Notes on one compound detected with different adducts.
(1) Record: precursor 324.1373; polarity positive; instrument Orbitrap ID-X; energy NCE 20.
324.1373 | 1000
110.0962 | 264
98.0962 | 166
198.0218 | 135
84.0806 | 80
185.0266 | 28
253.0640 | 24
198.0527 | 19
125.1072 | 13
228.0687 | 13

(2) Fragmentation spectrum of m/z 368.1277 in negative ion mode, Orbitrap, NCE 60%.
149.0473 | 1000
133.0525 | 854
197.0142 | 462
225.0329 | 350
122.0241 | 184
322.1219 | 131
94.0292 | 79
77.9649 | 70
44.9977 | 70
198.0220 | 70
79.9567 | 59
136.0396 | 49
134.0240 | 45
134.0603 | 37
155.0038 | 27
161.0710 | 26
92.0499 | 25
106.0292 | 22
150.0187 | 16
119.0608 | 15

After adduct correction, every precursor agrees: 323.1300 from 324.1373 as [M+H]+; 323.1295 from 368.1277 as [M+HCOO]-.
1. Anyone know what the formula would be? C15H21N3O3S
2. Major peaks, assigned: from the [M+H]+ precursor, 198.0218 C8H8NO3S+; 110.0962 C7H12N+; 98.0962 C6H12N+; 84.0806 C5H10N+
3. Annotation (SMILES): S(=O)(=O)(c1ccc(NC(C)=O)cc1)N1CC(N2CCCC2)C1
